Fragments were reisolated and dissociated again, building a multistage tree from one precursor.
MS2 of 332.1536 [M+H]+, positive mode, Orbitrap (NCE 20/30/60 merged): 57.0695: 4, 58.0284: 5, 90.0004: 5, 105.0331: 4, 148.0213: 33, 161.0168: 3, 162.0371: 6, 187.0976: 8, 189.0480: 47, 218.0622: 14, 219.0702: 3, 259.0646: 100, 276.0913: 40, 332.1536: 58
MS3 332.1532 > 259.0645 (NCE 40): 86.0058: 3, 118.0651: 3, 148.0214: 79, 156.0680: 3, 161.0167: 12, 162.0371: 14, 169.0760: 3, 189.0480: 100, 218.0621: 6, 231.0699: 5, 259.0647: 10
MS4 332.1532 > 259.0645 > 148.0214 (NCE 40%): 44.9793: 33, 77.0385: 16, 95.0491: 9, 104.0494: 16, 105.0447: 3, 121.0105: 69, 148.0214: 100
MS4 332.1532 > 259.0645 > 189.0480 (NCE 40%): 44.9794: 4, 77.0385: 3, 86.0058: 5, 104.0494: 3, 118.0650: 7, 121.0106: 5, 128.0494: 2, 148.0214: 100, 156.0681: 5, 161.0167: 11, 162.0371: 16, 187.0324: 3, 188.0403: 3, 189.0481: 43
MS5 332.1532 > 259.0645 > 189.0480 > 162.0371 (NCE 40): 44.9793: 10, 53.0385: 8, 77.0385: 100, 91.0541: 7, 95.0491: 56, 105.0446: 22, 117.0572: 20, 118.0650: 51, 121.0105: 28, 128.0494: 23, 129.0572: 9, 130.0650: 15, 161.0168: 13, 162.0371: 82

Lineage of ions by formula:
C16H22N5OS+ -(C4H11N)-> C12H11N4OS+
Formula: C16H21N5OS
Smiles: CC(C)(C)NC(=O)CSc1nnc2n1CCN2c1ccccc1
